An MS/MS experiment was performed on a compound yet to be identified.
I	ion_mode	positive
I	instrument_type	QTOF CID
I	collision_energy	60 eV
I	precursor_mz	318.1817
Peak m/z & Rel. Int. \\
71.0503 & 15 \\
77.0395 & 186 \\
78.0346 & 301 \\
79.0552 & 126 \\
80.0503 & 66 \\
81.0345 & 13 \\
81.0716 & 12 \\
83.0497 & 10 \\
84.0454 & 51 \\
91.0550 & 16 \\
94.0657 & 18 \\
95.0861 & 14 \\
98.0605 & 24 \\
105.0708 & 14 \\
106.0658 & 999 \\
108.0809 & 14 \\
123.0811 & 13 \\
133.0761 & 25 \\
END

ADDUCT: [M+H]+
FORMULA: C17H23N3O3
SMILES: CCc1cccnc1C(=O)NC1CCC(=O)NC1C1CCCO1
